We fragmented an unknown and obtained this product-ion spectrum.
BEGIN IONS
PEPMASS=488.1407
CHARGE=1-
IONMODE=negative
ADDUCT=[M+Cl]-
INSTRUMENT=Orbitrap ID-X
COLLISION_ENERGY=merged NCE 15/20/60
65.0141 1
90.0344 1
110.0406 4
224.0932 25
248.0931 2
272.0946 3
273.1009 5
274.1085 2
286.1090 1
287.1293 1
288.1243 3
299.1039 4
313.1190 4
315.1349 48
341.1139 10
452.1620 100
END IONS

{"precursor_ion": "C25H20ClFN7O-", "neutral_losses": "ClH (hydrogen chloride) to 452.1620", "formula": "C25H20FN7O", "rdbe": "19", "groups": "aniline nitrogen, urea, benzene ring, pyrazole, pyrimidine, aryl fluoride", "smiles": "Cn1cc(-c2ccc3c(Nc4cccc(NC(=O)Nc5cccc(F)c5)c4)ncnc3c2)cn1", "name": "SP-96"}
